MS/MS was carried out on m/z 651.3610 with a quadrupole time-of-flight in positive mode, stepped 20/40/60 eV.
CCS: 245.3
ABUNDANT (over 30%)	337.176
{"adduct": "[2M+Na]+", "formula": "C16H22N6O", "rdbe": "9"}
